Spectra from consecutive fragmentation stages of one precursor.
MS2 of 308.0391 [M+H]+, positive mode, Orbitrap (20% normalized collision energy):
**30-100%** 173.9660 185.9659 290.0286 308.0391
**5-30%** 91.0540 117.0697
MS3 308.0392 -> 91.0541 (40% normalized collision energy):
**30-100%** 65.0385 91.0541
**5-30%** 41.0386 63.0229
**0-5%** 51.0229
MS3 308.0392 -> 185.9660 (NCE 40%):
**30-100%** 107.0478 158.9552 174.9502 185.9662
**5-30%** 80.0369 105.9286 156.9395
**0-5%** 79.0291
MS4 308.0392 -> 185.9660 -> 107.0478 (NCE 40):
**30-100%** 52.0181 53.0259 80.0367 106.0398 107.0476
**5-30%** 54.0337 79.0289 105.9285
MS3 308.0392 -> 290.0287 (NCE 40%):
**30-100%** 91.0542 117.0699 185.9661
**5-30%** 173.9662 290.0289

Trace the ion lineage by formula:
C13H15BrN3O+ -(C6H8BrN3O)-> C7H7+
C13H15BrN3O+ -(C8H10O)-> C5H5BrN3+ -(Br)-> C5H5N3+
C13H15BrN3O+ -(H2O)-> C13H13BrN3+
FORMULA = C13H14BrN3O
SMILES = OC(CNc1ncc(Br)cn1)Cc1ccccc1
NAME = 1-[(5-Bromopyrimidin-2-yl)amino]-3-phenylpropan-2-ol
